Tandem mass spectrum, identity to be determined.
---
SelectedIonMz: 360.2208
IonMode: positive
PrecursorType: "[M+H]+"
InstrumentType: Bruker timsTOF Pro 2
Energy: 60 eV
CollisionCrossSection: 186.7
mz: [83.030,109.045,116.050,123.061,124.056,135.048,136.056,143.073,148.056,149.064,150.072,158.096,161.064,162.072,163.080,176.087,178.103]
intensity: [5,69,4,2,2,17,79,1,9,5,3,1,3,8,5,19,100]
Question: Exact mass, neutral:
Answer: 359.2121
Question: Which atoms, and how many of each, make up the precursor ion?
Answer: C19H27FN5O+
Question: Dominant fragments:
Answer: 178.103 C11H13FN+; 176.087 C11H11FN+; 136.056 C8H7FN+; 135.048 C8H6FN+; 109.045 C7H6F+
Question: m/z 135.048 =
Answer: C8H6FN+
Question: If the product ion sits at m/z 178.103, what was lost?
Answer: C8H14N4O
Question: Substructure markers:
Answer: 109.045 = fluorobenzyl
Question: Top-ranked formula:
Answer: C19H26FN5O
Question: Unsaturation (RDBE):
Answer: 9
Question: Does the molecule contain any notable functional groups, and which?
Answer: alcohol, secondary amine, aniline nitrogen, benzene ring, pyrrolidine, aryl fluoride
Question: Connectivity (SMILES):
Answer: OC1CC(c2nnc[nH]2)CC1CNCc1c(F)cccc1N1CCCC1
